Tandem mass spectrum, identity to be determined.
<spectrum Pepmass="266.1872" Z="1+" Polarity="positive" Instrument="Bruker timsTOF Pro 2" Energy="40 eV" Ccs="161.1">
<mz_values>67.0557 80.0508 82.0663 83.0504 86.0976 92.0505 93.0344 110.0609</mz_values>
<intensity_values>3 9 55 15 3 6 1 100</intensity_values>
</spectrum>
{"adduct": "[M+H]+", "formula": "C14H23N3O2", "smiles": "c1ccc(C(CNC(=O)NCC)N2CCCCC2)o1"}
